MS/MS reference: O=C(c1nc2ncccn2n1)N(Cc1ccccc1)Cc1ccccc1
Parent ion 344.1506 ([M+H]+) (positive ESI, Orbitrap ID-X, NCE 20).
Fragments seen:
	91.0540; 100 (C7H7+)
	164.0565; 8 (C6H6N5O+)
	176.0566; 3 (C7H6N5O+)
	181.1010; 24 (C14H13+)
	252.0878; 7 (C13H10N5O+)
	344.1497; 29 (C20H18N5O+)
